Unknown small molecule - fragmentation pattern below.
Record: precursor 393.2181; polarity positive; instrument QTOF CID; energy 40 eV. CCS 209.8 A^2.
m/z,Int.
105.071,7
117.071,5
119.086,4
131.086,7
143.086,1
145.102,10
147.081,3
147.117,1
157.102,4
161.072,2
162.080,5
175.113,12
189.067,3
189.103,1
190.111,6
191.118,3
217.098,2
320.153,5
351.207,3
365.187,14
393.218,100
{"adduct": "[M+H]+", "neutral_mass": "392.2100", "precursor_ion": "C24H29N2O3+", "fragments": "365.187 C22H25N2O3+, 320.153 C20H20N2O2+, 190.111 C11H14N2O+, 175.113 C12H15O+, 145.102 C11H13+, 131.086 C10H11+, 117.071 C9H9+, 105.071 C8H9+", "neutral_losses": "C2H4 (ethylene) to 365.187", "formula": "C24H28N2O3", "rdbe": "12", "groups": "amide; lactam; benzene ring", "smiles": "C1CC(C(=O)Nc2ccc3c(c2)CCC(=O)N3CC)(c2ccc(C)cc2)CCO1", "name": "N-(1-ethyl-2-oxo-1,2,3,4-tetrahydroquinolin-6-yl)-4-(4-methylphenyl)oxane-4-carboxamide"}
